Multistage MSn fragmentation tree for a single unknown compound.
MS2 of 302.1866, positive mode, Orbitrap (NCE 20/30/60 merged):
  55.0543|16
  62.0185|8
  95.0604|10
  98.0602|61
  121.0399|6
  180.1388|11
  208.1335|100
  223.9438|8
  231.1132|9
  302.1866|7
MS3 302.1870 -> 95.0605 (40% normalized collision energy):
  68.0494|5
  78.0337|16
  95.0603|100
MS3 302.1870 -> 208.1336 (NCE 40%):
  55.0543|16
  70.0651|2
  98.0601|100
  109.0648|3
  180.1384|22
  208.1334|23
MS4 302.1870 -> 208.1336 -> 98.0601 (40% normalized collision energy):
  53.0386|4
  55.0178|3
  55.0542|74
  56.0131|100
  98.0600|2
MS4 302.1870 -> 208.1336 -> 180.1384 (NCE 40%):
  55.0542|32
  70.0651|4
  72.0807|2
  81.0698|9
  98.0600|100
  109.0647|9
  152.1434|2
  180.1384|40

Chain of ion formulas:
C17H24N3O2+ -(C12H17NO2)-> C5H7N2+
C17H24N3O2+ -(C5H6N2)-> C12H18NO2+ -(C7H10O)-> C5H8NO+
C17H24N3O2+ -(C5H6N2)-> C12H18NO2+ -(CO)-> C11H18NO+
Ionization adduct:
[M+H]+
Neutral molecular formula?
C17H23N3O2
Identify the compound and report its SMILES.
C1CCC(C(=O)Nc2ccncc2)C(C(=O)N2CCCC2)C1
